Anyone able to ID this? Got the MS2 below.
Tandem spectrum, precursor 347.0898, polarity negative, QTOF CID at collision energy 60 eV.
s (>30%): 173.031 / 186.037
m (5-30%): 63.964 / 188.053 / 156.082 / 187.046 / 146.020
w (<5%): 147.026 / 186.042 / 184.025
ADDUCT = [M-H]-
FORMULA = C17H20N2O2S2
SMILES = N#CC(C)(C)CCS(=O)(=O)Cc1sc(-c2ccccc2)nc1C
NAME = 2,2-dimethyl-4-[(4-methyl-2-phenyl-1,3-thiazol-5-yl)methanesulfonyl]butanenitrile
